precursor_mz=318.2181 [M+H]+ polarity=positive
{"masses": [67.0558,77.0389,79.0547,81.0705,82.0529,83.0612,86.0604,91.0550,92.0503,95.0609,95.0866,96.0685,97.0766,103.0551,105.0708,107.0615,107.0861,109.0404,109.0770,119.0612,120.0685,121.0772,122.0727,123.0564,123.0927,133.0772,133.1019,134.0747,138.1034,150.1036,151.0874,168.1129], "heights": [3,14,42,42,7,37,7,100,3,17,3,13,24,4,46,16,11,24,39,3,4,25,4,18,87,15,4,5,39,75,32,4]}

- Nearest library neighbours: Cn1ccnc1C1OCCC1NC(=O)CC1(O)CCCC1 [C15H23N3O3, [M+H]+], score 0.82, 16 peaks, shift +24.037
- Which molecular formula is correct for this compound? C18H27N3O2
- What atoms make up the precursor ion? C18H28N3O2+
- Major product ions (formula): 150.1036 C8H12N3+, 138.1034 C7H12N3+, 123.0927 C7H11N2+, 109.0770 C6H9N2+, 105.0708 C8H9+, 91.0550 C7H7+, 81.0705 C6H9+, 79.0547 C6H7+
- Can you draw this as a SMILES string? Cn1ccnc1C1OCCC1NC(=O)C1CC1C1CCCCC1
- Exam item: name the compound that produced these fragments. 2-cyclohexyl-N-[(2S,3S)-2-(1-methyl-1H-imidazol-2-yl)oxolan-3-yl]cyclopropane-1-carboxamide
- Instrument: Bruker timsTOF Pro 2
- Which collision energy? 60 eV
- CCS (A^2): 185.2
